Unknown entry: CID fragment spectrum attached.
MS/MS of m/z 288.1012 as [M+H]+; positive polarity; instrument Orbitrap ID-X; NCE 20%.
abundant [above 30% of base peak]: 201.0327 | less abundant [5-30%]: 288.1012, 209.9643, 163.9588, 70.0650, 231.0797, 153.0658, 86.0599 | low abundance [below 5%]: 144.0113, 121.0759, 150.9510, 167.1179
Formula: C11H17N3O4S. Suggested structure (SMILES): CNC(=O)c1cc(S(=O)(=O)N2CC(CO)C2)cn1C.
